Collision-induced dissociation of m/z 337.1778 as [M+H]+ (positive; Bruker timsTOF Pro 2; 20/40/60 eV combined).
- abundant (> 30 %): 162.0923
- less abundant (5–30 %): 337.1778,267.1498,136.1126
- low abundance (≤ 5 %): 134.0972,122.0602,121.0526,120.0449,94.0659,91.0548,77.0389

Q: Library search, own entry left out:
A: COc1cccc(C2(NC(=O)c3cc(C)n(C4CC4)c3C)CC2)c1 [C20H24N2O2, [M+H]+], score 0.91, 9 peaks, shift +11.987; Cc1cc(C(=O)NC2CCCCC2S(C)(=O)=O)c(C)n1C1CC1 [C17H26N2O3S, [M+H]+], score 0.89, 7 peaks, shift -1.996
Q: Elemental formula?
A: C18H20N6O
Q: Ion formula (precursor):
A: C18H21N6O+
Q: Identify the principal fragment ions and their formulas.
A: 267.1498 C17H19N2O+; 162.0923 C10H12NO+; 136.1126 C9H14N+; 120.0449 C7H6NO+
Q: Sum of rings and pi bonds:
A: 12
Q: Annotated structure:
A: c1cc(Cc2nnn[nH]2)ccc1NC(=O)c1cc(C)n(C2CC2)c1C
